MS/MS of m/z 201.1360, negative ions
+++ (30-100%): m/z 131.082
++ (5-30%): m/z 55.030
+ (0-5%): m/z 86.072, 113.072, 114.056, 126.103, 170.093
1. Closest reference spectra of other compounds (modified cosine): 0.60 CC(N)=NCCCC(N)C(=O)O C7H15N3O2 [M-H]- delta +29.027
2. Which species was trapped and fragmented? [M-H]-
3. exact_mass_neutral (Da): 202.1430
4. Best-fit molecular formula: C8H18N4O2
5. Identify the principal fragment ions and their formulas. 170.093 C7H12N3O2-, 131.082 C5H11N2O2-, 55.030 C2H3N2-
6. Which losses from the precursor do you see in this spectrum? CH5N (methylamine) to 170.093
7. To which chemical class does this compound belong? Organic acids and derivatives > Carboxylic acids and derivatives > Amino acids, peptides, and analogues
8. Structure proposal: CN=C(NC)NCCCC(N)C(=O)O
9. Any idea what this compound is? Symmetric dimethylarginine
10. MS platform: Orbitrap ID-X
11. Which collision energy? 30% (normalized)
